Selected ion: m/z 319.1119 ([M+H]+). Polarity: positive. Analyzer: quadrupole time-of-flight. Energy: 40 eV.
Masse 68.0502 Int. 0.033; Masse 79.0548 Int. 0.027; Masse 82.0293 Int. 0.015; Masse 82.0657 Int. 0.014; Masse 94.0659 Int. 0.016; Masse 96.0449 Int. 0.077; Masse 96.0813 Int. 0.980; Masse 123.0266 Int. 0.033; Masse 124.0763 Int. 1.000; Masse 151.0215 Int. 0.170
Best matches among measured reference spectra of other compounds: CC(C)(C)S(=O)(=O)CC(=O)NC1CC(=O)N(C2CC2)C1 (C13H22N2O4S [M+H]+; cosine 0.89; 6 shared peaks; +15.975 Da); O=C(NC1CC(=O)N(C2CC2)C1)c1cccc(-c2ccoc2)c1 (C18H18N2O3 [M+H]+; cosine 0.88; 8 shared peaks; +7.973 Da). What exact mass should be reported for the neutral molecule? 318.1038. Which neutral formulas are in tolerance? C16H18N2O3S (+2.5 ppm), C15H21Cl2FN2 (-6.2 ppm), C10H21Cl2FN4O2 (+6.5 ppm), C9H21ClFN4O3P (+7.0 ppm), C18H19ClO3 (+7.4 ppm); 65 CHNOPSFCl formulas within 10 ppm. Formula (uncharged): C16H18N2O3S. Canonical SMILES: O=C(NC1CC(=O)N(C2CC2)C1)C1CSc2ccccc2O1.
